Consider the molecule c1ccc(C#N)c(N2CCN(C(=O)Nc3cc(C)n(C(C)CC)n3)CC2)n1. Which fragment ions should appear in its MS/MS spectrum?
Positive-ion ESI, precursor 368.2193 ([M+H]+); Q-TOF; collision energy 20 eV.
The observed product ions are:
**> 30 %** 180.114 [C9H14N3O+],189.114 [C10H13N4+]
**5–30 %** 124.051 [C5H6N3O+],368.221 [C19H26N7O+]
**≤ 5 %** 146.072 [C8H8N3+]
Ion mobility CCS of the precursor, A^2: 194.7
